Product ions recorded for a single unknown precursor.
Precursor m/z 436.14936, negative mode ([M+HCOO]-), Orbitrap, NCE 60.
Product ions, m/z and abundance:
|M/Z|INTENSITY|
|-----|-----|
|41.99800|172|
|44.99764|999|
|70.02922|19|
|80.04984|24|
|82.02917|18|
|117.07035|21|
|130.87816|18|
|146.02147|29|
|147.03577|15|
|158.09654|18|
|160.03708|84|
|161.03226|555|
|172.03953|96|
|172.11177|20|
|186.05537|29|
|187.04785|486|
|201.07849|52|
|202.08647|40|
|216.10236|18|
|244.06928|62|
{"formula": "C20H20F3N3O2", "smiles": "CCC(C(=O)N1CCN(c2ccnc(C(F)(F)F)c2)C(=O)C1)c1ccccc1"}
